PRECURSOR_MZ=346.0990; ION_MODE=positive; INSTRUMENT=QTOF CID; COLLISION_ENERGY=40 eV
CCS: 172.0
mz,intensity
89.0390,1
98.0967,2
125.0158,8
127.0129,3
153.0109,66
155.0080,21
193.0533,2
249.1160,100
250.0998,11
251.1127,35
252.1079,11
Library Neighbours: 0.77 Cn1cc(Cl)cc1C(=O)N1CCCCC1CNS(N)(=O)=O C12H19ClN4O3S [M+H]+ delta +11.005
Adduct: [M+H]+
Neutral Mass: 345.0914
Candidate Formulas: C14H20ClN3O3S (+1.0 ppm), C12H13F6N3O2 (+1.5 ppm), C15H15F4N3S (-1.6 ppm), C9H21Cl2N7OS (+3.4 ppm), C10H18F3N5OS2 (+3.6 ppm); 84 CHNOPSFCl formulas within 10 ppm
Formula: C14H20ClN3O3S
Fragments: 250.0998 C14H17ClNO+, 249.1160 C14H18ClN2+, 153.0109 C8H6ClO+, 125.0158 C7H6Cl+
Smiles: Cc1ccc(C(=O)N2CCCCC2CNS(N)(=O)=O)c(Cl)c1
Name: N-{[1-(2-chloro-4-methylbenzoyl)piperidin-2-yl]methyl}aminosulfonamide
